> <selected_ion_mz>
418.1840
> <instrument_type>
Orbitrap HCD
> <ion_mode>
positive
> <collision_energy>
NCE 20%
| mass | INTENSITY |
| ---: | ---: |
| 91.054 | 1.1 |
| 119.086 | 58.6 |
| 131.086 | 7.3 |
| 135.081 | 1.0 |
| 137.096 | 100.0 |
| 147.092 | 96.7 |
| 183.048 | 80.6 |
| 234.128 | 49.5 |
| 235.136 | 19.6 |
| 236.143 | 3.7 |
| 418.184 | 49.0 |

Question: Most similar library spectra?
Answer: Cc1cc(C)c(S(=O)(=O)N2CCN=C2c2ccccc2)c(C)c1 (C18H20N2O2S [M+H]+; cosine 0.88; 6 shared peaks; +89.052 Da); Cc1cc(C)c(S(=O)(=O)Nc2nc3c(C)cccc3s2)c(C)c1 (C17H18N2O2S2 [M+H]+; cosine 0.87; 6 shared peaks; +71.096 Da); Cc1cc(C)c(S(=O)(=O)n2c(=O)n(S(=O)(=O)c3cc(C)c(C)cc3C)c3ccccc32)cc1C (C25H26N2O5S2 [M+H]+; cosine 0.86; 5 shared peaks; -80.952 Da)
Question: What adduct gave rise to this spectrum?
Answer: [M+H-H2O]+
Question: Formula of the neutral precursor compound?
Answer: C26H29NO3S
Question: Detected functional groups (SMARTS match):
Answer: alcohol, sulfonamide, benzene ring, pyrrolidine
Question: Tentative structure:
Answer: Cc1cc(C)c(S(=O)(=O)N2CCCC2C(O)(c2ccccc2)c2ccccc2)c(C)c1
